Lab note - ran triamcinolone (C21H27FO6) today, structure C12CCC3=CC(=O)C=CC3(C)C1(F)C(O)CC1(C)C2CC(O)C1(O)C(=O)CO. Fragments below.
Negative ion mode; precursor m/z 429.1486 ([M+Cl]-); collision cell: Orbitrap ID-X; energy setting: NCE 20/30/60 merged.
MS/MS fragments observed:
| m/z (Th) | RA |
| :-: | :-: |
| 121.0655 | 2.3 |
| 277.0857 | 2.9 |
| 291.1016 | 2.0 |
| 292.1099 | 2.9 |
| 307.1329 | 2.1 |
| 310.1201 | 8.0 |
| 325.1435 | 34.8 |
| 337.1436 | 4.1 |
| 345.1493 | 100.0 |
| 363.1597 | 44.8 |
| 375.1604 | 2.1 |
| 393.1704 | 22.0 |
| 429.1470 | 21.8 |
